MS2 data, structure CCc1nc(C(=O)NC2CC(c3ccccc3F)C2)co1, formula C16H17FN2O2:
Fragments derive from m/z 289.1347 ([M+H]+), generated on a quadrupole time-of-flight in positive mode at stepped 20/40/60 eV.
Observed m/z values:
tall: [149.077 109.046]
medium: [289.136 147.061 141.067 134.053 133.046 129.070 128.063 124.040 83.030]
short: [96.045]
Collision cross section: 253.3
